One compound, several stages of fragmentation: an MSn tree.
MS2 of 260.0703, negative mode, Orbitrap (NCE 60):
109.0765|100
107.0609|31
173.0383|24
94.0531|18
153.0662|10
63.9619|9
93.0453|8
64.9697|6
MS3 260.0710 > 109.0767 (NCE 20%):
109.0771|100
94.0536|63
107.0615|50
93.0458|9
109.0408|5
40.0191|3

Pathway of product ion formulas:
C9H14N3O4S- -(C3H5NO4S)-> C6H9N2-
Precursor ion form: [M-H]-. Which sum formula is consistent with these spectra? C9H15N3O4S. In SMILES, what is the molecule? Cc1nn(C)c(C)c1S(=O)(=O)N(C)CC(=O)O.
